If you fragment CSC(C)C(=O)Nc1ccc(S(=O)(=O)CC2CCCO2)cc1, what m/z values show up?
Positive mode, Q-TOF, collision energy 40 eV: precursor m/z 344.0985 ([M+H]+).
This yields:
75.026 699 C3H7S+
92.050 313 C6H6N+
108.045 797
117.057 320 C8H7N+
140.017 819 C6H6NOS+
146.060 999 C9H8NO+
148.076 321 C9H10NO+
156.012 358 C6H6NO2S+
CCS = 184.5
